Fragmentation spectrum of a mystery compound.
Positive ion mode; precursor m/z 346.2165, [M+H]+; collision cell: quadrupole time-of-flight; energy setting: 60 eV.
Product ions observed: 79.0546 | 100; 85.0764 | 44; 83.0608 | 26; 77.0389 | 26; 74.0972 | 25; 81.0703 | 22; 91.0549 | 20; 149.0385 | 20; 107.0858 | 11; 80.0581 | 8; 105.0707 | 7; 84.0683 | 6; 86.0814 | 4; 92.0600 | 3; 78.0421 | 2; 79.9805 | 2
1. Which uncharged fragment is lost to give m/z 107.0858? C8H21N3O3S
2. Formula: C16H31N3O3S
3. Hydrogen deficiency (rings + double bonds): 3
4. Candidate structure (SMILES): CCN(CC)S(=O)(=O)N1CCN(C(=O)CCC2CCCC2)CC1
5. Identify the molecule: 4-(3-cyclopentylpropanoyl)-N,N-diethylpiperazine-1-sulfonamide
